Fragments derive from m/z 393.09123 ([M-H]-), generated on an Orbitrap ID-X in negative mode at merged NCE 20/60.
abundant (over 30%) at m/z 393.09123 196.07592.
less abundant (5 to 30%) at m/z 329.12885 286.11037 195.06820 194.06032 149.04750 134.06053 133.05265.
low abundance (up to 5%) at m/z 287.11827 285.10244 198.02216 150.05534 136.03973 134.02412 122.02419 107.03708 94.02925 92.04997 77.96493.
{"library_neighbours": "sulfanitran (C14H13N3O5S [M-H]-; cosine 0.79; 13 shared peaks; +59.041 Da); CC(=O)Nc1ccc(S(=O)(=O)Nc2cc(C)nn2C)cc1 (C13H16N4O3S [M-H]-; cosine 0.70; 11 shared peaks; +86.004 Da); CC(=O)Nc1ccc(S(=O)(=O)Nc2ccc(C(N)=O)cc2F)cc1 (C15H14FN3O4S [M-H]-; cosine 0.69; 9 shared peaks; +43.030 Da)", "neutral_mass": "394.0987", "candidate_formulas": "C19H20F2N2OS2 (0.0 ppm), C21H18N2O4S (-0.6 ppm), C15H24Cl2N4O2S (-3.0 ppm), C10H20F2N4O8S (+3.8 ppm); 97 CHNOPSFCl formulas within 5 ppm", "formula": "C21H18N2O4S", "precursor_ion": "C21H17N2O4S-", "fragments": "196.07592 C13H10NO-, 194.06032 C13H8NO-, 133.05265 C8H7NO-", "rdbe": "14", "smiles": "CC(=O)Nc1ccc(S(=O)(=O)Nc2ccc(C(=O)c3ccccc3)cc2)cc1"}
